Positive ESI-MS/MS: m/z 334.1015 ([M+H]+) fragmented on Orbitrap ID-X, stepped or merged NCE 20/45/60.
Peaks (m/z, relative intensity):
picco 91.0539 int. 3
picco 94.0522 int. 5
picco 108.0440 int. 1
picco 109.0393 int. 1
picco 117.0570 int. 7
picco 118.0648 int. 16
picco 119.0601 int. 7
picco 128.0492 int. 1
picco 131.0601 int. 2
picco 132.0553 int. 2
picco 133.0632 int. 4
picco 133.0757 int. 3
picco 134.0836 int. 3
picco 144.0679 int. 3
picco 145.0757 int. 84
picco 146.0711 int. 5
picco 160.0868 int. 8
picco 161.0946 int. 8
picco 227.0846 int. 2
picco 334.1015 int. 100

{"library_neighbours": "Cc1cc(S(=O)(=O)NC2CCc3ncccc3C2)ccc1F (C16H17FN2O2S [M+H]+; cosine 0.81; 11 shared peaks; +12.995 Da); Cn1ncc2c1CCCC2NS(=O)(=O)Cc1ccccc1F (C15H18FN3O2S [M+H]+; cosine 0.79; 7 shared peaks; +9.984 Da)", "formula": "C16H16FN3O2S", "smiles": "n1cnc2c(c1)C1CCC(C2)N1S(=O)(=O)c1ccc(F)c(C)c1"}
